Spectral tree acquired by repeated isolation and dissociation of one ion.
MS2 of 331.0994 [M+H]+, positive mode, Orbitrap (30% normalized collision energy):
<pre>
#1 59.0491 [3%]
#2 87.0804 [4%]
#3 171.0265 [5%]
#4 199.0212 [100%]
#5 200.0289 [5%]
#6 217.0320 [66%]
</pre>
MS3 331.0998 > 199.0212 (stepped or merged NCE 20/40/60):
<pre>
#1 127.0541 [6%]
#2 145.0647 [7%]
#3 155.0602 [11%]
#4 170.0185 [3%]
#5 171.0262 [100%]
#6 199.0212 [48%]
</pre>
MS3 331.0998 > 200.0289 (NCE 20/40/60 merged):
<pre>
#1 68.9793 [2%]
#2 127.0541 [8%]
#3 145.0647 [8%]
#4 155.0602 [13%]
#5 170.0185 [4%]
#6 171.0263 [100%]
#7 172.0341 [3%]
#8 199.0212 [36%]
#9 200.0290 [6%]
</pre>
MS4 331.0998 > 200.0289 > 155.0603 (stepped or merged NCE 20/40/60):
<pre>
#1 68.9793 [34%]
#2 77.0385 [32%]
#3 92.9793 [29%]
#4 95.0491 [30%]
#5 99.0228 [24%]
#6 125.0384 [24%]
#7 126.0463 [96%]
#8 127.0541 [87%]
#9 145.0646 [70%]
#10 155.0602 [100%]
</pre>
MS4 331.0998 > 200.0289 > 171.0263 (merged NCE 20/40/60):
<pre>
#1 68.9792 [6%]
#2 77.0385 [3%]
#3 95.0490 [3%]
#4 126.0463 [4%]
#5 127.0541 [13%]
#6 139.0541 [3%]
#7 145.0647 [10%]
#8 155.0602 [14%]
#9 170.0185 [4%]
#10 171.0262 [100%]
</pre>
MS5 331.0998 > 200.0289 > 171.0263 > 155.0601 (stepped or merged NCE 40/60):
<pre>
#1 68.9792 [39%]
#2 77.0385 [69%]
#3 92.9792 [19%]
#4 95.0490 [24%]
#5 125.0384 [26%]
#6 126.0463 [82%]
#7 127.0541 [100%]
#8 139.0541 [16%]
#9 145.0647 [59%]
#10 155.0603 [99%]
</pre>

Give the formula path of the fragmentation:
C18H19O4S+ -(C6H12O3)-> C12H7OS+
C18H19O4S+ -(C6H11O3)-> C12H8OS+ -(CHO)-> C11H7S+
FORMULA	C18H18O4S
SMILES	CCOC(=O)C(C)(C)Oc1cccc2c3ccccc3[s+]([O-])c12
